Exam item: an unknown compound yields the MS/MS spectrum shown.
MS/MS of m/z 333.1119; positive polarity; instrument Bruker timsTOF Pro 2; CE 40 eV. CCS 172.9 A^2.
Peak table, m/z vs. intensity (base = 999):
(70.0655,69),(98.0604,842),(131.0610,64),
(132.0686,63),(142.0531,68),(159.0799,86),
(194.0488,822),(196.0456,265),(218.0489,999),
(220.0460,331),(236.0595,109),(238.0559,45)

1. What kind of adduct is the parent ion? [M+H]+
2. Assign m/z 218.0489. C11H9ClN3+
3. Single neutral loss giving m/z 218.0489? C5H9NO2
4. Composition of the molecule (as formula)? C16H17ClN4O2
5. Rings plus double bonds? 10
6. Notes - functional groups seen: amide; lactam; benzene ring; pyrazole; aryl chloride
7. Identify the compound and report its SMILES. O=C(CC1CCCC(=O)N1)Nc1ccn(-c2ccccc2Cl)n1
8. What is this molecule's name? N-[1-(2-chlorophenyl)-1H-pyrazol-3-yl]-2-(6-oxopiperidin-2-yl)acetamide
